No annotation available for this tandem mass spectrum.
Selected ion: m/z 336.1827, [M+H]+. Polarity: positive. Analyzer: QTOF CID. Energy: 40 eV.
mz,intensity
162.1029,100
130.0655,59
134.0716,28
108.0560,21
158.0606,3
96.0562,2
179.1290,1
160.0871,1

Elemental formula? C19H21N5O
Resolved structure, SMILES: O=C(Cc1c[nH]c2ccccc12)NC1CCCN(c2ncccn2)C1
